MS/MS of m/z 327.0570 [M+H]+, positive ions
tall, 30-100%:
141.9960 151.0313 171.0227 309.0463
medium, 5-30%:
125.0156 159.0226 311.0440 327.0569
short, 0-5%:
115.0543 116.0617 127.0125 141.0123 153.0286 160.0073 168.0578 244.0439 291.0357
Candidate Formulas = C14H15ClN2O3S (+1.6 ppm), C13H17Cl2FO4 (+2.9 ppm), C12H11FN4O4S (+3.7 ppm); 103 CHNOPSFCl formulas within 10 ppm
Formula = C14H15ClN2O3S
Fragments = 309.0463 C14H14ClN2O2S+; 291.0357 C14H12ClN2OS+; 168.0578 C9H11ClN+; 159.0226 C5H7N2O2S+; 151.0313 C9H8Cl+; 141.9960 C5H4NO2S+; 125.0156 C7H6Cl+; 116.0617 C9H8+
Name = N-[2-(4-chlorophenyl)-3-hydroxypropyl]-2-(hydroxymethyl)-1,3-thiazole-4-carboxamide
Smiles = O=C(NCC(CO)c1ccc(Cl)cc1)c1csc(CO)n1
Instrument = Bruker timsTOF Pro 2
Collision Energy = 20 eV
Ccs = 177.0
